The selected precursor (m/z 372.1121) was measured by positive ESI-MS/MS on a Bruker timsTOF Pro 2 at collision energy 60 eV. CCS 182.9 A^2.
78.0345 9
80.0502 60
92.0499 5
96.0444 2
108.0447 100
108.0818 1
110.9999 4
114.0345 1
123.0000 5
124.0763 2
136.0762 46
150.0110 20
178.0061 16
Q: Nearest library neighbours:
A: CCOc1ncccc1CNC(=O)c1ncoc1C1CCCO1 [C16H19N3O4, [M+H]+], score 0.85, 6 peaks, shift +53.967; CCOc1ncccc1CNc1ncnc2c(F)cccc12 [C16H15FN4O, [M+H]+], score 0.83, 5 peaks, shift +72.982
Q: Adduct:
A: [M+H]+
Q: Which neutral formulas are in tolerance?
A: C15H19F2N5S2 (-0.5 ppm), C18H23Cl2NO3 (-1.8 ppm), C19H18ClN3O3 (+3.1 ppm), C10H21ClF3N3O6 (-6.1 ppm), C19H21Cl2F2N (+7.8 ppm); 113 CHNOPSFCl formulas within 10 ppm
Q: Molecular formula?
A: C19H18ClN3O3
Q: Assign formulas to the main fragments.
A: 178.0061 C9H5ClNO+; 150.0110 C8H5ClN+; 136.0762 C8H10NO+; 110.9999 C6H4Cl+; 108.0447 C6H6NO+; 92.0499 C6H6N+; 80.0502 C5H6N+; 78.0345 C5H4N+
Q: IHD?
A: 12
Q: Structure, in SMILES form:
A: O=c1c(CNC(=O)c2c(-c3ccccc3Cl)noc2C)cccn1CC
Q: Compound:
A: 3-(2-chlorophenyl)-N-[(1-ethyl-2-oxo-1,2-dihydropyridin-3-yl)methyl]-5-methyl-1,2-oxazole-4-carboxamide
